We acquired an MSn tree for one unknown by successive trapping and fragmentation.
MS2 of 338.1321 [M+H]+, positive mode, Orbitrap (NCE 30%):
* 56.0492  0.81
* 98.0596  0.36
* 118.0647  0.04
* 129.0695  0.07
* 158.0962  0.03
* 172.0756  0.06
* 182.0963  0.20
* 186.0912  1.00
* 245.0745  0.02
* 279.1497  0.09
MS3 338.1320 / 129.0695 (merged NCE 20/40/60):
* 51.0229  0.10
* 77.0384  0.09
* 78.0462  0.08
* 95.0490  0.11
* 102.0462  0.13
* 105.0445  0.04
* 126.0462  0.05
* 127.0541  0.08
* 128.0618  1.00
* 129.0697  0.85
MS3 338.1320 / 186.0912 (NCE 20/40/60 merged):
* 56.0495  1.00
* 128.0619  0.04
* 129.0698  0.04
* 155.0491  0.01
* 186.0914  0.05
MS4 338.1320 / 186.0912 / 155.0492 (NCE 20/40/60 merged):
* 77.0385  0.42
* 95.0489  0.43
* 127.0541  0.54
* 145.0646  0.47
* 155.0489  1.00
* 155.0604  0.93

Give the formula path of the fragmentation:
C19H20N3OS+, minus C9H11N3OS gives C10H9+
C19H20N3OS+, minus C7H8N2S gives C12H12NO+, minus CH5N gives C11H7O+
- Anyone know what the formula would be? C19H19N3OS
- Proposed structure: CC1=C(C(=O)Nc2ccccc2)C(c2ccccc2)NC(=S)N1C
